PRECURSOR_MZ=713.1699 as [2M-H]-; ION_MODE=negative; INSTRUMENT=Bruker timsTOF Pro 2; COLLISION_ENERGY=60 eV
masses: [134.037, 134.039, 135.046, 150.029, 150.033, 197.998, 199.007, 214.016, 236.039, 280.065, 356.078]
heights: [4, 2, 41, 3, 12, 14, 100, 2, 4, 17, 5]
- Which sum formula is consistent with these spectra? C15H19NO7S
- Main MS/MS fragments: 280.065 C13H14NO4S-; 236.039 C11H10NO3S-; 199.007 C8H7O4S-; 197.998 C8H6O4S-; 135.046 C8H7O2-; 134.037 C8H6O2-
- Groups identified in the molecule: carboxylic acid; methoxy; sulfonamide; benzene ring; pyrrolidine
- Structure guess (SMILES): COCC1(C(=O)O)CCCN1S(=O)(=O)c1cccc2c1OCCO2
